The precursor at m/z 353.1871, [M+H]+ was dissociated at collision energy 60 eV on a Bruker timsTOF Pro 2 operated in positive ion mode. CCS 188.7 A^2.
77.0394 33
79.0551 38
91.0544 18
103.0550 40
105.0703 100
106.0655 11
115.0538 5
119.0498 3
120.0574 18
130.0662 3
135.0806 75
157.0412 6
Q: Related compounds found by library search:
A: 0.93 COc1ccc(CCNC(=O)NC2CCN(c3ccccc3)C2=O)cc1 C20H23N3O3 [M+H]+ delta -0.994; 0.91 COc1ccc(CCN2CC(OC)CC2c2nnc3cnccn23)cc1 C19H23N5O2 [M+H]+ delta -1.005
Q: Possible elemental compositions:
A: C21H24N2O3 (+3.2 ppm), C13H28N4O5S (+5.1 ppm), C21H27ClF2 (+8.2 ppm), C26H24O (-8.2 ppm); 47 CHNOPSFCl formulas within 10 ppm
Q: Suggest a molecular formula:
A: C21H24N2O3
Q: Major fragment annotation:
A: 135.0806 C9H11O+; 105.0703 C8H9+; 103.0550 C8H7+
Q: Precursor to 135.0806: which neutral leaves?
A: C12H14N2O2
Q: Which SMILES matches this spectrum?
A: COc1ccc(C(C)CC(=O)N2CCCc3c(C(N)=O)cccc32)cc1
